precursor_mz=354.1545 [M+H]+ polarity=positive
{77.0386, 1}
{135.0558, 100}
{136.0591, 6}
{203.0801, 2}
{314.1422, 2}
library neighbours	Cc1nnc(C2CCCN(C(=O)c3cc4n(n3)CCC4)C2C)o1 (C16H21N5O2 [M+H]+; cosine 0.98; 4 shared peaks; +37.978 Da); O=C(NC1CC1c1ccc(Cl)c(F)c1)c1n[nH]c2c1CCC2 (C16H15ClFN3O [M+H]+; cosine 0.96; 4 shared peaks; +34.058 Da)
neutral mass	353.1463
candidate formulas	C17H23NO7 (-0.6 ppm), C16H18F3N5O (+2.5 ppm), C15H29Cl2N3S (+3.7 ppm), C11H25ClN7O2P (-6.7 ppm); 53 CHNOPSFCl formulas within 10 ppm
formula	C16H18F3N5O
precursor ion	C16H19F3N5O+
fragments	135.0558 C7H7N2O+
name	1-{4H,5H,6H-pyrrolo[1,2-b]pyrazole-2-carbonyl}-3-[5-(trifluoromethyl)-1H-imidazol-2-yl]piperidine
smiles	O=C(c1cc2n(n1)CCC2)N1CCCC(c2ncc(C(F)(F)F)[nH]2)C1
instrument	Bruker timsTOF Pro 2
collision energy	40 eV
ccs	178.7
